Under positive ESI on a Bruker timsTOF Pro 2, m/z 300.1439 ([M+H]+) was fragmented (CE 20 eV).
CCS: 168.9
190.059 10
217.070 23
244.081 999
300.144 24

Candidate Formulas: C14H21NO6 (-0.9 ppm), C10H18ClN9 (-2.5 ppm), C13H16F3N5 (+2.8 ppm), C15H17N5O2 (-5.4 ppm), C10H23ClFN5S (+6.5 ppm); 24 CHNOPSFCl formulas within 10 ppm
Formula: C13H16F3N5
Fragments: 244.081 C9H9F3N5+
Smiles: Cc1cc(C(F)(F)F)nc(Nc2cnn(C(C)(C)C)c2)n1
